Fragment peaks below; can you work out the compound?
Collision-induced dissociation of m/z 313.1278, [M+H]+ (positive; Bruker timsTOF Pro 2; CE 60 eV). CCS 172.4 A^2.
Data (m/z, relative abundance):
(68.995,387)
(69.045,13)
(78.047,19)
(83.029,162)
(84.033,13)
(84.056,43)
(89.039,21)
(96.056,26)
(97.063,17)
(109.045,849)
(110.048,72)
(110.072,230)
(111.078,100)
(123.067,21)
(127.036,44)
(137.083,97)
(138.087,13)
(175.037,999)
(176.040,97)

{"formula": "C14H15F3N4O", "groups": "tertiary amine, benzene ring, trifluoromethyl", "smiles": "Cc1nnc2n1CCN(Cc1ccc(OC(F)(F)F)cc1)C2"}
